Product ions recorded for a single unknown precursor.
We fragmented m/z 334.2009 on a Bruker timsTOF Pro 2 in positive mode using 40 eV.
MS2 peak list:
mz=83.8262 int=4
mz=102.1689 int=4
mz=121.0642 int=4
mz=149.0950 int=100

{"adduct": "[M+H]+", "formula": "C19H27NO4", "smiles": "CC(C)(Cc1ccc(O)cc1)C(=O)N1CCOC2(CCCOC2)C1", "name": "1-{1,8-dioxa-4-azaspiro[5.5]undecan-4-yl}-3-(4-hydroxyphenyl)-2,2-dimethylpropan-1-one"}
